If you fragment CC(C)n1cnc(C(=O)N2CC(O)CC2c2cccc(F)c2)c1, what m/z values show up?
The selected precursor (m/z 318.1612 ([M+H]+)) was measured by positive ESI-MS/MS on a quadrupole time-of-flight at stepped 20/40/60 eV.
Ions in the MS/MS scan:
* 95.0246 -> 812
* 137.0720 -> 1000
* 155.0825 -> 53
* 196.1092 -> 536 C9H14N3O2+
* 300.1510 -> 223 C17H19FN3O+
* 318.1614 -> 278 C17H21FN3O2+
CCS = 173.0
